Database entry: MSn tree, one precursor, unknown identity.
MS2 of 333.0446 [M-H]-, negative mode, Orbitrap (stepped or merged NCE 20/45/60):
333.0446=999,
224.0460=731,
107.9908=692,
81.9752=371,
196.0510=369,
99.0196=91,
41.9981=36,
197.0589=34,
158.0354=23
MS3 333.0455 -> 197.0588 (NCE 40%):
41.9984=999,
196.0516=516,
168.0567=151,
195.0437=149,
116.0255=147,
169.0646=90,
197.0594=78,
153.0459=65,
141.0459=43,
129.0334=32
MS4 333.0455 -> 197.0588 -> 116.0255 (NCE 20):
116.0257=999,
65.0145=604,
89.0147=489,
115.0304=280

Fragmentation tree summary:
C17H9N4O2S- -(C6H2NOS)-> C11H7N3O-
Formula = C17H10N4O2S
Smiles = N#Cc1ccsc1C(=O)Nc1ccc2nc(-c3ccco3)[nH]c2c1
